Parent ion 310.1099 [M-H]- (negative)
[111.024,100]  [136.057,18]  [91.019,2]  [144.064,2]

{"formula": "C15H18FNO5", "smiles": "CC(Oc1cccc(F)c1)C(=O)N1CCOCC1CC(=O)O", "name": "2-{4-[2-(3-fluorophenoxy)propanoyl]morpholin-3-yl}acetic acid", "instrument": "Bruker timsTOF Pro 2", "collision_energy": "40 eV", "ccs": "188.6"}
